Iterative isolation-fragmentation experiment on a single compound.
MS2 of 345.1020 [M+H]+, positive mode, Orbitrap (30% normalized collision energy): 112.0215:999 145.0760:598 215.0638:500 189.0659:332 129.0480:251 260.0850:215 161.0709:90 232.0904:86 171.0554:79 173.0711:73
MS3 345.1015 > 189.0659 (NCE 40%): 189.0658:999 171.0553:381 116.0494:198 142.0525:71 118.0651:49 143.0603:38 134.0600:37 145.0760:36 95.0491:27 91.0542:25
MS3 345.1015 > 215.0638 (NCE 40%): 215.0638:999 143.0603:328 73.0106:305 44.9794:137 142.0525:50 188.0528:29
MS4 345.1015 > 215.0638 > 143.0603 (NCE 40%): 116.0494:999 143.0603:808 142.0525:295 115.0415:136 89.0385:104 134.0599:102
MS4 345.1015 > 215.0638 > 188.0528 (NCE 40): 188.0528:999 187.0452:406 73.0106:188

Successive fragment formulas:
C16H17N4O3S+ -(C6H8N2OS)-> C10H9N2O2+
1. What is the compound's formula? C16H16N4O3S
2. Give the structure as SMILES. n1c(C)csc1CNC(=O)C1CC(C(=O)O)=NN1c1ccccc1
